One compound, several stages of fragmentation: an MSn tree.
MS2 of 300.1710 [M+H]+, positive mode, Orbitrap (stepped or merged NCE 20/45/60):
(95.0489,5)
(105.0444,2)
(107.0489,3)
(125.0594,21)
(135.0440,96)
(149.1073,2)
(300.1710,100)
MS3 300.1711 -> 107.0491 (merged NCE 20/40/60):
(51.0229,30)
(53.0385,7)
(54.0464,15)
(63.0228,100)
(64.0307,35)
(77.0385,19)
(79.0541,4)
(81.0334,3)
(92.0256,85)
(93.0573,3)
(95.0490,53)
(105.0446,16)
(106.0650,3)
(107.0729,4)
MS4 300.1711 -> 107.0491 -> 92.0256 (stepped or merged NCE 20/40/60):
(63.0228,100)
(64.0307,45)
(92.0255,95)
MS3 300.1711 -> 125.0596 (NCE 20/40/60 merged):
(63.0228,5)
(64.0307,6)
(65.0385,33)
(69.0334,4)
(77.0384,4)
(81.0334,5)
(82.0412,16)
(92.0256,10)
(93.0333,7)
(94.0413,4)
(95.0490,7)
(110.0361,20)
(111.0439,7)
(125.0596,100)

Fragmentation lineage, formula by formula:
C17H22N3O2+ -(C10H15N3O)-> C7H7O+ -(CH3)-> C6H4O+
1. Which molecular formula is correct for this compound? C17H21N3O2
2. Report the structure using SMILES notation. c1ccc(C(=O)N2CCCC(c3cncn3C)C2)cc1OC
